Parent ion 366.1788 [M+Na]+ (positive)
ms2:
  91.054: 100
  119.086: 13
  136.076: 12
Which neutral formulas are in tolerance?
C19H25N3O3 (0.0 ppm), C11H29N5O5S (+1.9 ppm), C13H31Cl2N5O (-2.9 ppm); 19 CHNOPSFCl formulas within 5 ppm
Neutral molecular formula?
C19H25N3O3
Which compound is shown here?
1-(2-METHOXYPHENYL)-4-[5-METHYL-2-(PROPAN-2-YL)-1,3-OXAZOLE-4-CARBONYL]PIPERAZINE
Resolved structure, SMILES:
COc1ccccc1N1CCN(C(=O)c2nc(C(C)C)oc2C)CC1
Instrument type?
Orbitrap ID-X
Energy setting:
NCE 60%
